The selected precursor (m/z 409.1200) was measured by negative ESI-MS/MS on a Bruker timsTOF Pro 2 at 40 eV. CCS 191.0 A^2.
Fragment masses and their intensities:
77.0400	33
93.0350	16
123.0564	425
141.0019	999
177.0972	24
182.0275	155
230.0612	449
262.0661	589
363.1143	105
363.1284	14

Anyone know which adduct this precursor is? [M+HCOO]-. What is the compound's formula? C16H20N4O4S. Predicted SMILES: CNC(=O)c1ccc(S(=O)(=O)N2CCOC(c3cnn(C)c3)C2)cc1.
